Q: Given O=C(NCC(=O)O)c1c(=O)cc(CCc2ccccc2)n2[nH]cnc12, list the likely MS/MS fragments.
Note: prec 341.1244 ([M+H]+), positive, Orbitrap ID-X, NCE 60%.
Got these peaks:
low: 119.0480; 238.0981; 110.0350 | mid: 193.0486; 222.1032; 240.1137; 284.1038 | high: 91.0542
